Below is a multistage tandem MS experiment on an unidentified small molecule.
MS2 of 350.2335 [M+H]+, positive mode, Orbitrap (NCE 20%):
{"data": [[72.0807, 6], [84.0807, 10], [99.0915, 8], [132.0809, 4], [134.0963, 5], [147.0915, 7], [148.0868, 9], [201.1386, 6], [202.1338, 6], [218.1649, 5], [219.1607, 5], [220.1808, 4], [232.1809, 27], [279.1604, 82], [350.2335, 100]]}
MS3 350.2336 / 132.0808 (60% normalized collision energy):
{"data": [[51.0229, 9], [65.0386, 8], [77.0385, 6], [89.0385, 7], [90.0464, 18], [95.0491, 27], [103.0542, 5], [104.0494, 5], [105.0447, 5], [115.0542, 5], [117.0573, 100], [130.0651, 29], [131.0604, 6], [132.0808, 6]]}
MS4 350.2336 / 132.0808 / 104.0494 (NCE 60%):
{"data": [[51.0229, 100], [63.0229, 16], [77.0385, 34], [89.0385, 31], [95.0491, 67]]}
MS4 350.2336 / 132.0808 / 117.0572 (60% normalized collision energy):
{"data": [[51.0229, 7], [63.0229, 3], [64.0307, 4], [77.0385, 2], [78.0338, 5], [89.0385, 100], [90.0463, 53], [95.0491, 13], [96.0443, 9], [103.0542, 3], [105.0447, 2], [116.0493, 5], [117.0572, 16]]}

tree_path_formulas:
C21H28N5+, minus C12H18N4 gives C9H10N+, minus C2H4 gives C7H6N+
C21H28N5+, minus C12H18N4 gives C9H10N+, minus CH3 gives C8H7N+
Which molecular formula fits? C21H27N5. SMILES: c12cccnc1C(N(CCCCN)Cc1nc3ccccc3[nH]1)CCC2.
